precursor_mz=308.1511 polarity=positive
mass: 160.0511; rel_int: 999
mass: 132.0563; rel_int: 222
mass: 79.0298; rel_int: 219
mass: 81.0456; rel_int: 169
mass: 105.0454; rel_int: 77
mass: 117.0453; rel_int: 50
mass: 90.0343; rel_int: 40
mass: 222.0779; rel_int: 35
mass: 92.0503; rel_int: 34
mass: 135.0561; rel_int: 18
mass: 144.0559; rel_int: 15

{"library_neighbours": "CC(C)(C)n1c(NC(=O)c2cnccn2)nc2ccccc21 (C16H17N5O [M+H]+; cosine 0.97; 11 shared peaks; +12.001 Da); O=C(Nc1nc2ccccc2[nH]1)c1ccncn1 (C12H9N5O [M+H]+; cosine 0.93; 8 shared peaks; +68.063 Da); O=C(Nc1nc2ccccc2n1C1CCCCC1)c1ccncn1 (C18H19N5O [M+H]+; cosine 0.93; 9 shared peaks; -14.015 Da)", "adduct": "[M+H]+", "neutral_mass": "307.1433", "candidate_formulas": "C11H22ClF4N3 (0.0 ppm), C17H17N5O (+1.7 ppm), C12H17F4N5 (+5.9 ppm), C16H21NO5 (+6.0 ppm); 24 CHNOPSFCl formulas within 10 ppm", "formula": "C17H17N5O", "fragments": "160.0511 C8H6N3O+, 132.0563 C7H6N3+, 79.0298 C4H3N2+", "smiles": "O=C(Nc1nc2ccccc2n1C1CCCC1)c1cnccn1", "instrument": "Bruker timsTOF Pro 2", "collision_energy": "60 eV", "ccs": "169.5"}
